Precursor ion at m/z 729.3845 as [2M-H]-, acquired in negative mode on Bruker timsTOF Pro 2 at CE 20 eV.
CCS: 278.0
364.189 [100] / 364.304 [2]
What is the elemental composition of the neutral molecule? C19H23N7O
